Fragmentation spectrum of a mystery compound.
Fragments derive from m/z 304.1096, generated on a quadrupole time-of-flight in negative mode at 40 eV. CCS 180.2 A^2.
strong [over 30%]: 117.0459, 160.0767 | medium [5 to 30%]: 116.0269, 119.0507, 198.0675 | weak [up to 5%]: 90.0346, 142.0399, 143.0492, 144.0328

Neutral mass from [M-H]-: 304.1096 + 1.0073 = 305.1169 Da.
Exam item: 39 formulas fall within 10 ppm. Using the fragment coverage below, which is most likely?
C11H15N9S -0.8 ppm, 100%
C18H15N3O2 +1.5 ppm, 100%
C15H16FN3O3 -2.3 ppm, 100%
C10H19N5O4S +3.6 ppm, 100%
C13H16ClN7 +4.3 ppm, 100%
C18H15N3O2 and C11H15N9S tie on the fragments. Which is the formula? C18H15N3O2 (+1.5 ppm, RDBE 13).
Which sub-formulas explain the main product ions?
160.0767 C10H10NO-, loss of C8H4N2O
119.0507 C8H7O-, loss of C10H7N3O
117.0459 C7H5N2-, loss of C11H9NO2
Bond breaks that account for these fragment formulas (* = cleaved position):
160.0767 *NC(C)c1cc2ccccc2o1
119.0507 *c1cc2ccccc2o1
117.0459 *c1n[nH]c2ccccc12
In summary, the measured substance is c1c(C(C)NC(=O)c2n[nH]c3ccccc23)oc2ccccc12, of composition C18H15N3O2.
The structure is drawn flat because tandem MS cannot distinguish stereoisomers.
